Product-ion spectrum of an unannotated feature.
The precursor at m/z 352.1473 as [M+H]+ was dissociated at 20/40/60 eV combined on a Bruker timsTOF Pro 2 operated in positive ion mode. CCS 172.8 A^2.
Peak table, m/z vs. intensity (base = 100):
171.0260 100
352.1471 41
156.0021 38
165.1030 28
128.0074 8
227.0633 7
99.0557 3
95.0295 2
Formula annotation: C17H19F2N3O3. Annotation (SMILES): COc1c(F)ccc(F)c1C(=O)NC1CCC(Cc2nnc(C)o2)C1.
